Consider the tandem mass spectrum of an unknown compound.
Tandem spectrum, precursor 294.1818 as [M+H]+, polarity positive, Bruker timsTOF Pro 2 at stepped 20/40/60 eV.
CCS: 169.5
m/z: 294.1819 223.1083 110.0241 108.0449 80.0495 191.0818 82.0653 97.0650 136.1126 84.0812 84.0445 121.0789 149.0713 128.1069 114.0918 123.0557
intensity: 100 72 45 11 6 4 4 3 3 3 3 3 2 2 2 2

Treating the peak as [M+H]+ leaves a neutral of 294.1818 - 1.0073 = 293.1745 Da.
Entry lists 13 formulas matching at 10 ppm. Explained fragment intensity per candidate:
C15H23N3O3 +2.0 ppm, 98%
C10H24ClN7O +4.9 ppm, 85%
C9H24N7O2P +5.5 ppm, 62%
C8H20FN9O2 +7.2 ppm, 62%
Fragment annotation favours C15H23N3O3, with a +2.0 ppm error and RDBE of 6.
Can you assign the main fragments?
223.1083 C11H15N2O3+, loss of pyrrolidine (C4H9N)
191.0818 C10H11N2O2+, loss of C5H13NO
110.0241 C5H4NO2+, loss of C10H20N2O
108.0449 C6H6NO+, loss of C9H18N2O2
97.0650 C6H9O+, loss of C9H15N3O2
82.0653 C5H8N+, loss of C10H16N2O3
80.0495 C5H6N+, loss of C10H18N2O3
Everything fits COC1CC(CN2CCCC2)N(C(=O)c2cc(C)on2)C1, a C15H23N3O3 molecule.
